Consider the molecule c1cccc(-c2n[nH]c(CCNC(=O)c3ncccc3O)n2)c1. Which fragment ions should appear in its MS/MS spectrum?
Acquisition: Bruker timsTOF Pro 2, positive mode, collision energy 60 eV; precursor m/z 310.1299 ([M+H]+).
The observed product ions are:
[172.0876, 100.0] [C10H10N3+]
[104.0500, 69.2]
[94.0291, 62.8] [C5H4NO+]
[119.0609, 31.8] [C7H7N2+]
[77.0395, 25.9] [C6H5+]
[160.0874, 25.0] [C9H10N3+]
[92.0501, 18.4]
[143.0733, 8.9]
[91.0549, 7.9]
